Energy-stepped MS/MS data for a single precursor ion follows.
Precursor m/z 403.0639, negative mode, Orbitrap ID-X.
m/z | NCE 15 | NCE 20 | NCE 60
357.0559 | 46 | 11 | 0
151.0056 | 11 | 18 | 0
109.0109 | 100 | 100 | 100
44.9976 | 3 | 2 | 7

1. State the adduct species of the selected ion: [M+HCOO]-
2. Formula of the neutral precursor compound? C17H15ClN4OS
3. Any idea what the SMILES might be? O=C(NCCSc1ccccc1)c1cc(-n2cnnc2)ccc1Cl
